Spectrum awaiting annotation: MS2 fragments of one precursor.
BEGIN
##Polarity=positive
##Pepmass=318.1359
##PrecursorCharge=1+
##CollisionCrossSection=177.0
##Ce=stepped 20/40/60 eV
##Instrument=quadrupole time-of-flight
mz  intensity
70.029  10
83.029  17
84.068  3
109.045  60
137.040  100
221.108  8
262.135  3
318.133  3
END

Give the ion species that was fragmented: [M+H]+. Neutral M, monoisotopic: 317.1288. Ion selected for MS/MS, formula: C15H17FN5O2+. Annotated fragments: 137.040 C8H6FO+; 109.045 C7H6F+; 70.029 C3H4NO+. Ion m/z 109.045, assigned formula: C7H6F+. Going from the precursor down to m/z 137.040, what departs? C7H11N5O. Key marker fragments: 109.045 = fluorobenzyl. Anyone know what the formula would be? C15H16FN5O2. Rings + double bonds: 10. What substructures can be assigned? amide, benzene ring, piperazine, aryl fluoride. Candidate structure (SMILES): Cc1ccc(C(=O)N2CCN(C(=O)c3c[nH]nn3)CC2)cc1F.
